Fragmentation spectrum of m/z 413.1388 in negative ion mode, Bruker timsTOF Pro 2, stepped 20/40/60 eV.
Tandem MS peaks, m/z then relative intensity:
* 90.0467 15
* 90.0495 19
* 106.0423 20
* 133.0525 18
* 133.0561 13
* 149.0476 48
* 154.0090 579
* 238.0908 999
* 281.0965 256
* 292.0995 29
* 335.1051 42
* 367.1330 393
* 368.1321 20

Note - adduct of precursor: [M+HCOO]-
What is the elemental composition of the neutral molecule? C17H24N2O5S
Structure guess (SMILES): COC(=O)CCNC(=O)Cc1ccc(S(=O)(=O)N2CCCCC2)cc1
